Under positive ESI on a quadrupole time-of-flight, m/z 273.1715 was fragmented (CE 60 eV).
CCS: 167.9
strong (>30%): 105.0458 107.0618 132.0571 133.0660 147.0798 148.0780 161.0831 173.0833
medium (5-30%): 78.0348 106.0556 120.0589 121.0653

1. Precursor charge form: [M+H]+
2. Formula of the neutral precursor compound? C15H20N4O
3. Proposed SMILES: Cc1cc(N2CC(C)OC(C3CC3)C2)n2ncnc2c1
